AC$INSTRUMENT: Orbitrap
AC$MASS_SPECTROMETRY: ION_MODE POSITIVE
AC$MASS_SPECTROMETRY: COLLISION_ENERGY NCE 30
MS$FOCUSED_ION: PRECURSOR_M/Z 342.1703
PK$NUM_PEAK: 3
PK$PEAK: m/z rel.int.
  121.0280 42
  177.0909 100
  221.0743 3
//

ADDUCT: [M+H]+
NEUTRAL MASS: 341.1627
CANDIDATE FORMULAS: C20H23NO4 (+0.9 ppm), C10H21F2N7O4 (+2.1 ppm), C21H24FNS (+4.9 ppm); 20 CHNOPSFCl formulas within 5 ppm
FORMULA: C20H23NO4
FRAGMENTS: 177.0909 C11H13O2+, 121.0280 C7H5O2+
GROUPS: amide; benzene ring
SMILES: CCCCOc1ccc(C(=O)NCC2COc3ccccc3O2)cc1
NAME: 4-butoxy-N-(2,3-dihydro-1,4-benzodioxin-2-ylmethyl)benzamide
